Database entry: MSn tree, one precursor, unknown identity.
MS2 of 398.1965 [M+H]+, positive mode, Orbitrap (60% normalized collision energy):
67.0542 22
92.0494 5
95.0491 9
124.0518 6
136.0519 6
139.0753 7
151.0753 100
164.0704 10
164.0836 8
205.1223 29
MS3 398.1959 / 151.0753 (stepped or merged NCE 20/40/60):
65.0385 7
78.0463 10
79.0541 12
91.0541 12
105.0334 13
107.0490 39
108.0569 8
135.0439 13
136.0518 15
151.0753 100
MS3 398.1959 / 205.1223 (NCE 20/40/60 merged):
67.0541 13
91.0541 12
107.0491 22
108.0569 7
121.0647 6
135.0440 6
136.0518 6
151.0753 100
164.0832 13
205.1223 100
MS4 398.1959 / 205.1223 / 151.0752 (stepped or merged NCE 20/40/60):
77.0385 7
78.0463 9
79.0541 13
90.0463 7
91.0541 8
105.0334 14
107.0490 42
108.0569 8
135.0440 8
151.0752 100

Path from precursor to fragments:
C23H28NO5+, minus C14H17NO3 gives C9H11O2+
C23H28NO5+, minus C10H11NO3 gives C13H17O2+, minus C4H6 gives C9H11O2+
Provide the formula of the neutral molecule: C23H27NO5. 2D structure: CCOC(=O)c1ccc(NC(=O)C2(c3ccc(OC)c(OC)c3)CCCC2)cc1.
